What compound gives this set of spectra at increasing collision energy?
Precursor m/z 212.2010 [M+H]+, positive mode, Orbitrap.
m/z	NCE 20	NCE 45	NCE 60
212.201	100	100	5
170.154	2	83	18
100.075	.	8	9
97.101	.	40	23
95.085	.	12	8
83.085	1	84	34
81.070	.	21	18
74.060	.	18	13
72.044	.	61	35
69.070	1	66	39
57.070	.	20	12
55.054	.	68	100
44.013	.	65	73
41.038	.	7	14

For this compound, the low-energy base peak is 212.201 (C13H26NO+) and the high-energy base peak is 55.054 (C4H7+).
Formula	C13H25NO
Class	Lipids and lipid-like molecules > Prenol lipids > Monoterpenoids
Smiles	CCNC(=O)C1CC(C)CCC1C(C)C
Name	Ethyl menthane carboxamide
